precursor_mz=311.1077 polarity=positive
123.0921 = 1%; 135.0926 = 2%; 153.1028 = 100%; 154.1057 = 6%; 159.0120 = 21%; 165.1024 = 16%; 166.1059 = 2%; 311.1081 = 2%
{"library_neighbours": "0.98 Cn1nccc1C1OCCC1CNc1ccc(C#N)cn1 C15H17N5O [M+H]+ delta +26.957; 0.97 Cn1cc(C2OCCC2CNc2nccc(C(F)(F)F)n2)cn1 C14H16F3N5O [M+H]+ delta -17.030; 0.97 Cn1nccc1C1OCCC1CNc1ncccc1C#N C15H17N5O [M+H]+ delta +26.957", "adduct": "[M+H]+", "formula": "C14H16ClFN4O", "precursor_ion": "C14H17ClFN4O+", "fragments": "165.1024 C9H13N2O+; 159.0120 C6H5ClFN2+; 153.1028 C8H13N2O+", "rdbe": "8", "smiles": "Cn1cc(C2OCCC2CNc2ncc(Cl)cc2F)cn1", "instrument": "Bruker timsTOF Pro 2", "collision_energy": "20 eV", "ccs": "166.7"}
